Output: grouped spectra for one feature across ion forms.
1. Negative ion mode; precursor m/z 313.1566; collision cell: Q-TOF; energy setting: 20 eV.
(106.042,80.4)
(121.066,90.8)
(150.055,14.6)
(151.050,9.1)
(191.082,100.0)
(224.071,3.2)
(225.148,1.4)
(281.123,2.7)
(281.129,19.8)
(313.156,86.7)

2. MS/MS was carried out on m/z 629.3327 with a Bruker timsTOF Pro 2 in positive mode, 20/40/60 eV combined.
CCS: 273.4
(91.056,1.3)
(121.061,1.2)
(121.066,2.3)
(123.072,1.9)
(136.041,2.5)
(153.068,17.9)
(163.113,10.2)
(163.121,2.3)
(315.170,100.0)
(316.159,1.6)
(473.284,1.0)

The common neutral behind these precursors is 314.1639 from 313.1566 as [M-H]-; 314.1627 from 629.3327 as [2M+H]+.
Which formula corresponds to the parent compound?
C18H22N2O3
Main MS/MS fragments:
from the [2M+H]+ precursor, 315.170 C18H23N2O3+; 163.113 C11H15O+; 153.068 C7H9N2O2+
Structure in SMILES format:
COc1ccccc1CC(C)(C)NC(=O)c1ccc(=O)n(C)c1
